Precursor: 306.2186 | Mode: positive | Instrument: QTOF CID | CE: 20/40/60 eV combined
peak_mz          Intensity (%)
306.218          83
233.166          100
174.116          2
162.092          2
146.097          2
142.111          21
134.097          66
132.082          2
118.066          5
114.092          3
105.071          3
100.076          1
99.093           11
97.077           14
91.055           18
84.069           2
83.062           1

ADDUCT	[M+H]+
FORMULA	C17H27N3O2
SMILES	COCCN1CCN(C(C(=O)N(C)C)c2ccccc2)CC1
